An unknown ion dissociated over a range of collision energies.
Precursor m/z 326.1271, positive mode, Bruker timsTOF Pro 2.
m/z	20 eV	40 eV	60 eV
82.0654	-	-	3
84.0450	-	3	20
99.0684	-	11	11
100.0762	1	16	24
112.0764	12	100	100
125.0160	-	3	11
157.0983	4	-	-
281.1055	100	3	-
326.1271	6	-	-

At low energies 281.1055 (C14H18ClN2O2+) dominates the spectrum; 112.0764 (C6H10NO+) does so at high energies.
Question: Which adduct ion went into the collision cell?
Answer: [M+H]+
Question: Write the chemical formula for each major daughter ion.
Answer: 281.1055 C14H18ClN2O2+; 125.0160 C7H6Cl+; 112.0764 C6H10NO+; 100.0762 C5H10NO+; 99.0684 C5H9NO+; 84.0450 C4H6NO+
Question: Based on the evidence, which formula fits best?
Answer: C15H20ClN3O3
Question: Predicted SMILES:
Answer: CC1OCCN(CC(=O)NCc2cccc(Cl)c2)C1C(N)=O
